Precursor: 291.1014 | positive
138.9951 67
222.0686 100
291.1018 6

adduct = [M+H]+
formula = C14H15ClN4O
smiles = O=C(c1ccccc1Cl)N1CCCC(n2ccnn2)C1
name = 1-(2-chlorobenzoyl)-3-(1H-1,2,3-triazol-1-yl)piperidine
instrument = Bruker timsTOF Pro 2
collision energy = 20 eV
ccs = 162.8
